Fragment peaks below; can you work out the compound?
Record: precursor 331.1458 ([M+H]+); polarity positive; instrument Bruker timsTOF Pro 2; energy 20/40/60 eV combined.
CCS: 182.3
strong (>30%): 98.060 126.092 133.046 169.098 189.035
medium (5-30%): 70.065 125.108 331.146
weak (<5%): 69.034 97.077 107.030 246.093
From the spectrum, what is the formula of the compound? C18H19FN2O3. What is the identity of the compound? 5-(4-fluorophenyl)-N-[3-(2-oxopyrrolidin-1-yl)propyl]furan-2-carboxamide. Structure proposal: O=C(NCCCN1CCCC1=O)c1ccc(-c2ccc(F)cc2)o1.
